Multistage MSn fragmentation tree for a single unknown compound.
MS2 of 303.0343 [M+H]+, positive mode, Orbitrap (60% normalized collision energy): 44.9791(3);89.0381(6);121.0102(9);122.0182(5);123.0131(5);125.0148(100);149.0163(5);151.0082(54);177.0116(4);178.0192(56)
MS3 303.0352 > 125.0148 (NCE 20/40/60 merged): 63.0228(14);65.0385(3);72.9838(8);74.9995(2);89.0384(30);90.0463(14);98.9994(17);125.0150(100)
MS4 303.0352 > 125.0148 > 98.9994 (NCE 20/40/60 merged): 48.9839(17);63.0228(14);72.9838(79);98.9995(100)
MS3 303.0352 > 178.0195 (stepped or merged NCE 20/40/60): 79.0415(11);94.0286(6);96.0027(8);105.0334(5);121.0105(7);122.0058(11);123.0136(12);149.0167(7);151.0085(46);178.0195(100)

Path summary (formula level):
C15H12ClN2OS+ -(C8H6N2OS)-> C7H6Cl+ -(C2H2)-> C5H4Cl+
C15H12ClN2OS+ -(C7H6Cl)-> C8H6N2OS+
What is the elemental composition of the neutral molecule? C15H11ClN2OS
Annotated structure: O=c1c2ccccc2[nH]c(=S)n1Cc1ccccc1Cl
